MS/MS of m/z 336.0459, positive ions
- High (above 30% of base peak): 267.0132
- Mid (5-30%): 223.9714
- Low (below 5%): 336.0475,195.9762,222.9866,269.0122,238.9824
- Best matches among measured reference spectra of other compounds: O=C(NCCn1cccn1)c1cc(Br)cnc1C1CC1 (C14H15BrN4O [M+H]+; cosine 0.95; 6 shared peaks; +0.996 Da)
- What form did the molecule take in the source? [M+H]+
- Determine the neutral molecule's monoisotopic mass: 335.0382
- Predicted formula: C13H14BrN5O
- What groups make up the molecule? amide, pyridine, aryl bromide
- Structure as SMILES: O=C(NCCn1ccnn1)c1cc(Br)cnc1C1CC1
- MS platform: Bruker timsTOF Pro 2
- Which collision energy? 20 eV
- Collision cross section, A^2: 167.8
